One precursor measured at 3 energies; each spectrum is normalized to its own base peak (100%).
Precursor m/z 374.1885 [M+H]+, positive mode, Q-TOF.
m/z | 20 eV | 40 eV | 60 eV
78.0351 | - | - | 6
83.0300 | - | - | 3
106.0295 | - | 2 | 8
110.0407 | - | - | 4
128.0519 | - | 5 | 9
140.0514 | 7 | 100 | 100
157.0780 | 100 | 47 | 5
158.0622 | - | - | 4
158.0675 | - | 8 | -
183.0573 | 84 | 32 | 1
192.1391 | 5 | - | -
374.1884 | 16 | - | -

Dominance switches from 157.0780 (C7H10FN2O+) to 140.0514 (C7H7FNO+) across the collision energy range.
FRAGMENTS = 183.0573 C8H8FN2O2+, 157.0780 C7H10FN2O+, 140.0514 C7H7FNO+
FORMULA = C20H24FN3O3
SMILES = COc1ccnc(CNC(=O)NC2CC(Oc3ccccc3)C2(C)C)c1F
